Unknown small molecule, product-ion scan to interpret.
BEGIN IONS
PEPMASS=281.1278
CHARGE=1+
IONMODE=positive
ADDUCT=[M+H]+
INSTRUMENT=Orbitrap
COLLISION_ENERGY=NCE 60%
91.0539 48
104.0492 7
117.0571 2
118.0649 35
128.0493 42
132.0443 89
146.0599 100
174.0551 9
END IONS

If [M+H]+ is correct, the neutral compound is 281.1278 - 1.0073 = 280.1205 Da.
The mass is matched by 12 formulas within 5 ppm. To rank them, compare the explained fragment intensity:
C17H16N2O2 -2.3 ppm, 100%
C10H13FN8O +3.2 ppm, 97%
C7H14F2N8O2 -0.9 ppm, 95%
C8H18FN6O2P -2.7 ppm, 61%
C10H16N8S -4.8 ppm, 43%
Parsimony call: C17H16N2O2 (-2.3 ppm, RDBE 11) beats C10H13FN8O, which covers the fragments equally but needs more heteroatom kinds.
Main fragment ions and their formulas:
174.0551 C10H8NO2+, loss of C7H9N
146.0599 C9H8NO+, loss of C8H9NO
128.0493 C9H6N+, loss of C8H11NO2
118.0649 C8H8N+, loss of C9H9NO2
104.0492 C7H6N+, loss of C10H11NO2
91.0539 C7H7+, loss of C10H10N2O2; benzyl/tropylium
Substructure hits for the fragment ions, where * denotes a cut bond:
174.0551 *C(C(=O)O)c1c[nH]c2ccccc12
146.0599 *C(=O)C(*)NCc1ccccc1
128.0493 *C(*)c1c[nH]c2ccccc12
118.0649 *c1c[nH]c2ccccc12
Thus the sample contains (benzylamino)(1H-indol-3-yl)acetic acid (C17H16N2O2), drawn as O=C(O)C(NCc1ccccc1)c1c[nH]c2ccccc12.
Other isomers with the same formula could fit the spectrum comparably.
